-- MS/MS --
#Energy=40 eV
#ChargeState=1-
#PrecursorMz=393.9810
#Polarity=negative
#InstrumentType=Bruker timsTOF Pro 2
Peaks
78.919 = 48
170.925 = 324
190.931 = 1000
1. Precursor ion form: [M-H]-
2. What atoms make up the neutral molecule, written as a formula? C16H9BrF3N3O
3. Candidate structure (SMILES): O=C(Nc1ccnn1-c1cccc(F)c1)c1c(F)cc(Br)cc1F
